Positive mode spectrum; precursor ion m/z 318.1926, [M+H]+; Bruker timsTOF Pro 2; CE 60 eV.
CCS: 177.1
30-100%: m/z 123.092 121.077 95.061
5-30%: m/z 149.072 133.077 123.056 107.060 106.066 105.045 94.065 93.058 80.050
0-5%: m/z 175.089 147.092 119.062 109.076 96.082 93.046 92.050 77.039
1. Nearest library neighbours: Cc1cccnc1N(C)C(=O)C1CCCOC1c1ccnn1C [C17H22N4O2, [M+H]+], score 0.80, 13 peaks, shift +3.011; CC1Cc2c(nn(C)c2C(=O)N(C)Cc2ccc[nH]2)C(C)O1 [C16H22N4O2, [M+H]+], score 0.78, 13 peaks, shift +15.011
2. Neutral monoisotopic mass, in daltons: 317.1852
3. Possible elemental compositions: C16H23N5O2 (+0.5 ppm), C16H31NOS2 (+1.9 ppm), C15H28ClN3O2 (-5.3 ppm), C10H25F2N5O4 (-6.7 ppm), C16H28FNO2S (+9.0 ppm); 14 CHNOPSFCl formulas within 10 ppm
4. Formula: C16H23N5O2
5. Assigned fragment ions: 149.072 C8H9N2O+, 133.077 C8H9N2+, 123.092 C7H11N2+, 123.056 C6H7N2O+, 121.077 C7H9N2+, 105.045 C6H5N2+, 95.061 C5H7N2+, 80.050 C5H6N+
6. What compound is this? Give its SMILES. Cc1n[nH]cc1CN(C)C(=O)c1c2c(nn1C)C(C)OC(C)C2
